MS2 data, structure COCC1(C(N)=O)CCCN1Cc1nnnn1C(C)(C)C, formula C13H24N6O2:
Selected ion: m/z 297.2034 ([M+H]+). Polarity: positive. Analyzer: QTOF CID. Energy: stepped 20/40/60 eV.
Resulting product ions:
{82.066, 15}(C5H8N+) {85.066, 2}(C5H9O+) {108.081, 5}(C7H10N+) {114.092, 100}(C6H12NO+) {126.092, 4}(C7H12NO+)
{139.087, 2}(C7H11N2O+) {171.114, 50}(C8H15N2O2+) {196.120, 15}(C8H14N5O+) {241.141, 11}(C9H17N6O2+) {252.183, 8}(C12H22N5O+)
CCS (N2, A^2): 167.4
